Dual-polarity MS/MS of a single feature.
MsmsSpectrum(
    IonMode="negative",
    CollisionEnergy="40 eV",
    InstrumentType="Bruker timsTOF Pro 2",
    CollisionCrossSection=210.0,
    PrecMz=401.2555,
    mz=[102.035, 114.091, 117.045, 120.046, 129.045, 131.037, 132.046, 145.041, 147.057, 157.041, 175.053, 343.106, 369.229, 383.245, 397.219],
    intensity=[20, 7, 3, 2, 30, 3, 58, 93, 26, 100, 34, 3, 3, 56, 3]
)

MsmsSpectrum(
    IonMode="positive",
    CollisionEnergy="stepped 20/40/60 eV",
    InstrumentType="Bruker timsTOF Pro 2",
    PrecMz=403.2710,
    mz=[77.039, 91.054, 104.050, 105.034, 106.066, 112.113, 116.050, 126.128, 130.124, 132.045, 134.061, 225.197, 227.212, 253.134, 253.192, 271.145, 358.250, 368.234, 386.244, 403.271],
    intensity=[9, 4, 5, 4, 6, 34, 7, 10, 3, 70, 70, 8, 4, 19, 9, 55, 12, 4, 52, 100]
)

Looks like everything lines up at 402.2628 from 401.2555 as [M-H]-, 402.2637 from 403.2710 as [M+H]+ neutral.
Formula	C22H34N4O3
Fragments	from the [M-H]- precursor, 383.245 C22H31N4O2-; 175.053 C9H7N2O2-; 157.041 C9H5N2O-; 145.041 C8H5N2O-; 132.046 C8H6NO-
Smiles	CC1CN(CCC2CCN(C(=O)CNc3ccccc3C(N)=O)CC2)CC(C)O1
